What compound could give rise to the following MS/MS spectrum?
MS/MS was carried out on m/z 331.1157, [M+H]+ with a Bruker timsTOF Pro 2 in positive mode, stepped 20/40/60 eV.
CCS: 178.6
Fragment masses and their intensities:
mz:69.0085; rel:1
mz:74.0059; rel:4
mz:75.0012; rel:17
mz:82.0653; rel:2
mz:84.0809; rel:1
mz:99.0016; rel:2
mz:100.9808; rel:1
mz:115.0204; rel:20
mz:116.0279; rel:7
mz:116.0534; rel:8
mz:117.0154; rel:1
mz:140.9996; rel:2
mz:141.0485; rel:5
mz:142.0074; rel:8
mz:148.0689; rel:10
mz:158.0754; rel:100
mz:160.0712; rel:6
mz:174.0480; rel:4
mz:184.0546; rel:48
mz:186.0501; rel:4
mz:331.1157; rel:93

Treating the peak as [M+H]+ leaves a neutral of 331.1157 - 1.0073 = 330.1084 Da.
Elemental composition C12H16F2N6OS (+3.0 ppm, RDBE 7), picked from 72 formulas within 10 ppm.
Product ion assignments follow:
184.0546 C7H10N3OS+, loss of C5H7F2N3
148.0689 C5H8F2N3+, loss of C7H9N3OS
142.0074 C4H4N3OS+, loss of C8H13F2N3
141.0485 C6H9N2S+, loss of C6H8F2N4O
116.0279 C3H6N3S+, loss of C9H11F2N3O
Annotation: CC(C)Cc1nnc(NC(=O)Nc2cnn(CC(F)F)c2)s1, C12H16F2N6OS
